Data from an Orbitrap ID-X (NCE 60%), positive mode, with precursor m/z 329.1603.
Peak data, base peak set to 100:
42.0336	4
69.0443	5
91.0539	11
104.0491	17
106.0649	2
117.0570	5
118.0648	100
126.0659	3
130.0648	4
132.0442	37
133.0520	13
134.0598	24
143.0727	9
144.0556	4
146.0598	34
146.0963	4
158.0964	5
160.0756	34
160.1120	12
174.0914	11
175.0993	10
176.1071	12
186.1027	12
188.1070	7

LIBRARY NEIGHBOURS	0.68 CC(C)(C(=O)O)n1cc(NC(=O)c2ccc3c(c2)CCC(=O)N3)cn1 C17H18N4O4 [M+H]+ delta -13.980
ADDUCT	[M+H]+
FORMULA	C17H20N4O3
FRAGMENTS	160.0756 C10H10NO+; 146.0598 C9H8NO+; 134.0598 C8H8NO+; 132.0442 C8H6NO+; 118.0648 C8H8N+
SMILES	Cc1noc(CNC(=O)COc2cccc3c2ccn3C(C)C)n1
